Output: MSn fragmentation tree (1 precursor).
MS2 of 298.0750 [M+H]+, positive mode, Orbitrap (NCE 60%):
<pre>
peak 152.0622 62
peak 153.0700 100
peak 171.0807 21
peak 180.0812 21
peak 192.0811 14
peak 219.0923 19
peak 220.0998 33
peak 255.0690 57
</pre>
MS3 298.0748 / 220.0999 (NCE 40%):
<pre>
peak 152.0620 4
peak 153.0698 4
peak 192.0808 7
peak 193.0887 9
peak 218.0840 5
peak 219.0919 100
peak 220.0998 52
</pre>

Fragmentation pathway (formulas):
C16H13ClN3O+, minus CHClNO gives C15H12N2+
From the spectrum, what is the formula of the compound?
C16H12ClN3O
2D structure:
Nc1nc(=O)n(-c2cccc(-c3ccccc3)c2)cc1Cl
